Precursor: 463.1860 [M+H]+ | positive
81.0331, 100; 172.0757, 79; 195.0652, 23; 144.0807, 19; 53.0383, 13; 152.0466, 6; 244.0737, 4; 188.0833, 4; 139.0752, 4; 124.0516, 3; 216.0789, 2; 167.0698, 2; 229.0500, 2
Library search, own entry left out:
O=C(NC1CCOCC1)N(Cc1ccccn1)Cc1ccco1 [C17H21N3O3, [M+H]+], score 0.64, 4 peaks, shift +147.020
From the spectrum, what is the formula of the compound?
C26H26N2O6
Precursor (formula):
C26H27N2O6+
What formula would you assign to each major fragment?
195.0652 C10H11O4+, 172.0757 C11H10NO+, 152.0466 C8H8O3+, 144.0807 C10H10N+, 139.0752 C8H11O2+, 81.0331 C5H5O+, 53.0383 C4H5+
Candidate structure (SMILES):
COc1cc(C(=O)N(Cc2ccco2)Cc2cc3ccc(C)cc3[nH]c2=O)cc(OC)c1OC
What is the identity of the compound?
N-(2-furylmethyl)-N-[(2-hydroxy-7-methyl-3-quinolinyl)methyl]-3,4,5-trimethoxybenzamide
Instrument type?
Orbitrap ID-X
Which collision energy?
60% (normalized)
